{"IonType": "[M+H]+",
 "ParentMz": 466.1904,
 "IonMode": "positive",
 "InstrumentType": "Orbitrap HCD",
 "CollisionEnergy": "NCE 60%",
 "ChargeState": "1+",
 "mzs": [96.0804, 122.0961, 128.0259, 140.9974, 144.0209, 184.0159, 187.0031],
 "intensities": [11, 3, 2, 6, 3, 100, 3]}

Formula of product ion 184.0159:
C8H7ClNO2+
Neutral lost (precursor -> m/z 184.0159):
C15H23FN2O2
Give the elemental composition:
C23H29ClFN3O4
Ring/double-bond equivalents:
10
What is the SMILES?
Clc1cc(C(=O)NC2CCN(CCCOc3ccc(F)cc3)CC2OC)c(OC)cc1N
Which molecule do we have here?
cisapride
